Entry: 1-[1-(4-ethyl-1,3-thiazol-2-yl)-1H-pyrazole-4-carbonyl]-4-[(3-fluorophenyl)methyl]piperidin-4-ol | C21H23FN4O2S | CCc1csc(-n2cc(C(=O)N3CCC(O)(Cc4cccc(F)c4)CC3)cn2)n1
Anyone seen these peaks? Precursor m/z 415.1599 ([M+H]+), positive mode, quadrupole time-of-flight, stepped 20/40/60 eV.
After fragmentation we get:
| m/z | rel. int. | ion |
|---|---|---|
| 151.0334 | 7 |  |
| 154.0441 | 5 |  |
| 179.0285 | 90 |  |
| 206.0394 | 100 |  |
| 397.1513 | 70 | C21H22FN4OS+ |
| 415.1615 | 29 | C21H24FN4O2S+ |
CCS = 207.7
